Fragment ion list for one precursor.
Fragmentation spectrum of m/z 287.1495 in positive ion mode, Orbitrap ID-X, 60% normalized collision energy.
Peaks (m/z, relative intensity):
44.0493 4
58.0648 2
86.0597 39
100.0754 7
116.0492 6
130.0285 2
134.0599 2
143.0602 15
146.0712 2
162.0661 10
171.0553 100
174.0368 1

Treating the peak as [M+H]+ leaves a neutral of 287.1495 - 1.0073 = 286.1422 Da.
Candidate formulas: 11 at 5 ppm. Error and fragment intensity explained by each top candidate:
C10H19ClN8 +0.4 ppm, 63%
C10H18F4N4O +1.9 ppm, 28%
C15H18N4O2 -2.6 ppm, 99%
C8H15FN10O +2.8 ppm, 98%
C7H20ClFN8O -3.6 ppm, 82%
Selected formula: C15H18N4O2 (error -2.6 ppm, RDBE 9).
Main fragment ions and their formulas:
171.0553 C10H7N2O+, loss of C5H12N2O
143.0602 C9H7N2+, loss of C6H12N2O2
116.0492 C8H6N+, loss of C7H13N3O2
100.0754 C5H10NO+, loss of C10H9N3O
86.0597 C4H8NO+, loss of C11H11N3O
Bond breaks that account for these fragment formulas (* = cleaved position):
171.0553 *C(=O)c1ccccc1-c1ncc[nH]1
143.0602 *c1ccccc1-c1ncc[nH]1
86.0597 *CCNC(C)=O
In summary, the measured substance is CC(=O)NCCN(C)C(=O)c1ccccc1-c1ncc[nH]1, of composition C15H18N4O2.
